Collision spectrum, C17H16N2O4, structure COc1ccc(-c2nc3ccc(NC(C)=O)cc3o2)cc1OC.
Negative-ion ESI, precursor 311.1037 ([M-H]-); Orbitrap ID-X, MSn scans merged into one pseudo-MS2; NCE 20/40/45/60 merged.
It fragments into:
strong (>30%): 266.0331 311.1039
medium (5-30%): 41.9984 44.9980 159.0199 238.0382 281.0567 296.0803
